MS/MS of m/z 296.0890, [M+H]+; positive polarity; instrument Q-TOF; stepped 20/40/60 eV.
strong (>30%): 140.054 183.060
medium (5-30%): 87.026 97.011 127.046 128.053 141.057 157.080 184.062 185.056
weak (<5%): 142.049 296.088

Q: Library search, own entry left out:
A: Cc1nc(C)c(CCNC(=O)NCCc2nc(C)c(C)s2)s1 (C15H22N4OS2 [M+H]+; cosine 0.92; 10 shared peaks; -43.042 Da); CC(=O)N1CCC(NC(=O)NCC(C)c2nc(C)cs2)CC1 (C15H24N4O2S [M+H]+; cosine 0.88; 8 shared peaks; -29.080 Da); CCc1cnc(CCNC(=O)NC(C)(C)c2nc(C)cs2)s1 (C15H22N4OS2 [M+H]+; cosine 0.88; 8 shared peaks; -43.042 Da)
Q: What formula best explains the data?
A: C13H17N3OS2
Q: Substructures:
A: urea, thiophene, thiazole
Q: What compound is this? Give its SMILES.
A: Cc1nc(CCNC(=O)NCc2cccs2)sc1C
